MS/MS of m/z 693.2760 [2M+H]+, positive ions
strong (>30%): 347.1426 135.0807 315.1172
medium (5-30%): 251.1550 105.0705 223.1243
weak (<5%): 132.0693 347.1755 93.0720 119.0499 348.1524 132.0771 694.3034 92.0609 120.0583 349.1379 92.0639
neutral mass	346.1351
formula	C18H22N2O3S
fragments	347.1426 C18H23N2O3S+, 251.1550 C17H19N2+, 135.0807 C9H11O+
smiles	O=S1(=O)CCCN1c1cccc(NCc2ccc(COC)cc2)c1
instrument	Bruker timsTOF Pro 2
collision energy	stepped 20/40/60 eV
ccs	247.8
